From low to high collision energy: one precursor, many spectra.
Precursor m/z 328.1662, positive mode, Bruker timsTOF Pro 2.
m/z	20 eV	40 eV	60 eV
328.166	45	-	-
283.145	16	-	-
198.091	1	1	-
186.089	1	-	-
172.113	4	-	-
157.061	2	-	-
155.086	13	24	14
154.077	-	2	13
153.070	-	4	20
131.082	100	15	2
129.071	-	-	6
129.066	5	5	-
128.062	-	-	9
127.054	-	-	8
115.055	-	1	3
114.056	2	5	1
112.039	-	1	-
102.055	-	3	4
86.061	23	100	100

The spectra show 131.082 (C5H11N2O2+) as the strongest signal at low energy, with 86.061 (C4H8NO+) taking its place at high energy.
Adduct	[M+H]+
Fragments	283.145 C17H19N2O2+; 155.086 C12H11+; 154.077 C12H10+; 153.070 C12H9+; 131.082 C5H11N2O2+; 86.061 C4H8NO+
Formula	C18H21N3O3
Smiles	NC(=O)C1CN(C(=O)NCCc2cccc3ccccc23)CCO1
